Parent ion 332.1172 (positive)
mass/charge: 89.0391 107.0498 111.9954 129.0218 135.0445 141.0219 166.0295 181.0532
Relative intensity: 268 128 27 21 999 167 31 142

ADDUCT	[M+H]+
FORMULA	C17H18ClN3O2
PRECURSOR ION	C17H19ClN3O2+
FRAGMENTS	181.0532 C9H10ClN2+, 141.0219 C6H6ClN2+, 135.0445 C8H7O2+, 107.0498 C7H7O+, 89.0391 C7H5+
NAME	N-[1-(3-chloropyridin-2-yl)pyrrolidin-3-yl]-3-(hydroxymethyl)benzamide
SMILES	c1cnc(N2CCC(NC(=O)c3cccc(CO)c3)C2)c(Cl)c1
INSTRUMENT	Bruker timsTOF Pro 2
COLLISION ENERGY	40 eV
CCS	179.4
